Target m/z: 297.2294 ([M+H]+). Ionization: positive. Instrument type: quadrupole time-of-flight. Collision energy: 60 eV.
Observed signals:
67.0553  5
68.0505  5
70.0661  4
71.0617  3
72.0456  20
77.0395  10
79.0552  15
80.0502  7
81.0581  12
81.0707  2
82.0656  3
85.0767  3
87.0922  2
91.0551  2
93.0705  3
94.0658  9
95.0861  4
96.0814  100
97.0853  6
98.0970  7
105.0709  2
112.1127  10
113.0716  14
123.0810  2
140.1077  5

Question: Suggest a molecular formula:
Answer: C15H28N4O2
Question: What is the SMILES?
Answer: N1(C(=O)CC2CCCNCC2)CCN(C(=O)N(C)C)CC1
